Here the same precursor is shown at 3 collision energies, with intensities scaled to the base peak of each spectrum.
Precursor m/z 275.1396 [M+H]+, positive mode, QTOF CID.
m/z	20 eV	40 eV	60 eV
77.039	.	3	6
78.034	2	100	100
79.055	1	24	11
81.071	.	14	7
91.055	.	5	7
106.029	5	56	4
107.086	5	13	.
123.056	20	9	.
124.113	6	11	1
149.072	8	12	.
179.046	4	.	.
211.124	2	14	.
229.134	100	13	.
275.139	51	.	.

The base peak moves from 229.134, C14H17N2O+, at the lowest energy to 78.034, C5H4N+, at the highest.
Q: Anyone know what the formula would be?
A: C15H18N2O3
Q: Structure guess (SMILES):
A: O=C(O)C1CC2CCCCC2N1C(=O)c1ccccn1
